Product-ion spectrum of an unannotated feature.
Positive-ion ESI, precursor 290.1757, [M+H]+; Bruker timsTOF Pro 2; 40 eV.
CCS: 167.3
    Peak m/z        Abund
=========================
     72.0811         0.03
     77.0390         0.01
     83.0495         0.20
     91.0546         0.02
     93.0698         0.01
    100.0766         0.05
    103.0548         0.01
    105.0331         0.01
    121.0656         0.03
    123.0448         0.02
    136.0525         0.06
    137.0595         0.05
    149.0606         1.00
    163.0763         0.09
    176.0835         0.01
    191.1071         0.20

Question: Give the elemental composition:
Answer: C17H23NO3
Question: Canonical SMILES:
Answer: CC(C)(CNC(=O)C1CC1C)c1ccc2c(c1)OCCO2
